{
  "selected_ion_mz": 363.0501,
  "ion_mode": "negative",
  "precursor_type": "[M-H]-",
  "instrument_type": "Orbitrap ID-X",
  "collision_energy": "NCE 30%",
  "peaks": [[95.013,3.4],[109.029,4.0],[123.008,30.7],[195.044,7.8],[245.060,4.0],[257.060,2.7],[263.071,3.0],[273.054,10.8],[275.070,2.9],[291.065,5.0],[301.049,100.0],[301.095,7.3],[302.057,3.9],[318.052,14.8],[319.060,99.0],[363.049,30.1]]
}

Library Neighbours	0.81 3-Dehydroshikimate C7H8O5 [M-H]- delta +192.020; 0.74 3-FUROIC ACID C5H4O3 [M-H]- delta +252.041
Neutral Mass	364.0583
Candidate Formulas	C12H22ClFO5S2 (-2.0 ppm), C20H12O7 (-2.5 ppm), C16H17ClN4S2 (-2.6 ppm), C13H17O10P (+4.0 ppm); 78 CHNOPSFCl formulas within 5 ppm
Formula	C20H12O7
Neutral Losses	CO2 (carbon dioxide) to 319.060
Smiles	O=C1OC2(c3ccccc31)c1ccc(O)c(O)c1Oc1c2ccc(O)c1O
Name	Gallein
